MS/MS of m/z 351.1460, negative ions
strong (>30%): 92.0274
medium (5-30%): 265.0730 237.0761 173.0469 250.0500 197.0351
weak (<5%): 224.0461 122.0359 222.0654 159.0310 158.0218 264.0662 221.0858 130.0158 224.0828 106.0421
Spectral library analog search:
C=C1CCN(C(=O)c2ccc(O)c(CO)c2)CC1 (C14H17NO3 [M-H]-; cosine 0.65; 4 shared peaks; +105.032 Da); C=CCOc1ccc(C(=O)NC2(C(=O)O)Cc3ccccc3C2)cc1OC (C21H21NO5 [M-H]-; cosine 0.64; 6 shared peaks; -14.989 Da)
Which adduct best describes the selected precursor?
[M-H]-
Possible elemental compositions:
C19H20N4O3 (-0.7 ppm), C13H25ClF4N2O2 (-2.2 ppm), C9H21ClF4N8 (+5.4 ppm), C13H25ClN4O5 (+5.5 ppm); 59 CHNOPSFCl formulas within 10 ppm
Best-fit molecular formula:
C19H20N4O3
Best-matching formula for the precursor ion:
C19H19N4O3-
Can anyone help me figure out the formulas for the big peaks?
265.0730 C14H9N4O2-, 237.0761 C13H9N4O-, 173.0469 C8H5N4O-
Annotation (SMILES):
Cc1nc2ccc(NC(=O)c3cccc(OCC4CCCO4)c3)cn2n1
Instrument:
Bruker timsTOF Pro 2
CE:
60 eV
CCS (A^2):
195.7
